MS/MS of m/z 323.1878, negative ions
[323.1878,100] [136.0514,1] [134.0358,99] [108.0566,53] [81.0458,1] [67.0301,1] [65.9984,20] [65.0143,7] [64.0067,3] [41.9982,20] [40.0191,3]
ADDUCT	[M-H]-
FORMULA	C19H24N4O
FRAGMENTS	134.0358 C6H4N3O-, 108.0566 C5H6N3-, 65.9984 C3NO-, 65.0143 C3HN2-, 41.9982 CNO-, 40.0191 C2H2N-
NAME	N-(3-methylpyridazin-4-yl)-4-(2-phenylethyl)piperidine-1-carboxamide
SMILES	Cc1nnccc1NC(=O)N1CCC(CCc2ccccc2)CC1
INSTRUMENT	Orbitrap ID-X, MSn scans merged into one pseudo-MS2
COLLISION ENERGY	merged NCE 20/40/45/60
